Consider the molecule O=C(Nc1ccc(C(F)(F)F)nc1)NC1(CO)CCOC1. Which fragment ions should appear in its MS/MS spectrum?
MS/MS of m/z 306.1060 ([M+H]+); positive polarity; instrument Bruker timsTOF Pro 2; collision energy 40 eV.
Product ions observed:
m/z 143.042, rel 1000
m/z 163.049, rel 326
m/z 169.022, rel 672
m/z 189.028, rel 507
Ion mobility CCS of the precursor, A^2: 165.1
